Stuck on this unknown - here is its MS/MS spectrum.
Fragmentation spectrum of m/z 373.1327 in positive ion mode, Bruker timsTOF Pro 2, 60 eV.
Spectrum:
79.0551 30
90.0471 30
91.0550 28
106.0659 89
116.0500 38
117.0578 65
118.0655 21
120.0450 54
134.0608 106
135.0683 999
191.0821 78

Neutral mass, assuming [M+H]+: 373.1327 - 1.0073 = 372.1254 Da.
Elemental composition C20H21ClN2O3 (+3.6 ppm, RDBE 11), picked from 112 formulas within 10 ppm.
The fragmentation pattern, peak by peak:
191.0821 C10H11N2O2+, loss of C10H11ClO
134.0608 C8H8NO+, loss of C12H14ClNO2
120.0450 C7H6NO+, loss of C13H16ClNO2
117.0578 C8H7N+, loss of C12H15ClNO3
116.0500 C8H6N+, loss of C12H16ClNO3
106.0659 C7H8N+, loss of C13H14ClNO3
90.0471 C7H6+, loss of C13H16ClN2O3
Fragments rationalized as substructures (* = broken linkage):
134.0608 *c1cc(C2CC2)[nH]c(=O)c1
The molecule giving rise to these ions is O=C(c1cc(C2CC2)[nH]c(=O)c1)N1CCC(Oc2ccccc2Cl)CC1 (C20H21ClN2O3).
